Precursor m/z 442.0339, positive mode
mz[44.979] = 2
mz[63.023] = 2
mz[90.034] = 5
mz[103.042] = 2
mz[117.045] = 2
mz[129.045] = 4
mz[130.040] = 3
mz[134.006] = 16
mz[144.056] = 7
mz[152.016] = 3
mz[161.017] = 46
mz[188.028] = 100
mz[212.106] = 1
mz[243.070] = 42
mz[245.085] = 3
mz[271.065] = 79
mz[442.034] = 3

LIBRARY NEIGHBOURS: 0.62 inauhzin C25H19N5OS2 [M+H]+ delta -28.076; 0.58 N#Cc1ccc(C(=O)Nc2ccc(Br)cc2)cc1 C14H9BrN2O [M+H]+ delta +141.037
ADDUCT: [M+H]+
FORMULA: C19H16BrN5OS
PRECURSOR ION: C19H17BrN5OS+
FRAGMENTS: 271.065 C13H11N4OS+; 243.070 C12H11N4S+; 134.006 C7H4NS+; 90.034 C6H4N+
SMILES: CCc1nnc2c(SCC(=O)Nc3ccccc3Br)nc3ccccc3n12
INSTRUMENT: Orbitrap ID-X, MSn scans merged into one pseudo-MS2
COLLISION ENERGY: stepped or merged NCE 20/30/40/60
